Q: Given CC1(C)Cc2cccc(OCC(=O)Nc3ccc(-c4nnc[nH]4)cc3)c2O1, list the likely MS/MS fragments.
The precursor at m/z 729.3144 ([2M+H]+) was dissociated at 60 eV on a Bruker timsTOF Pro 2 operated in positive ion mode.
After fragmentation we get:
135.044 (24), 149.059 (6), 159.080 (5), 161.083 (44), 163.078 (2), 164.084 (5), 173.082 (11), 177.091 (42), 201.078 (62), 203.095 (2), 337.167 (2), 365.161 (100)
CCS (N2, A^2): 276.6
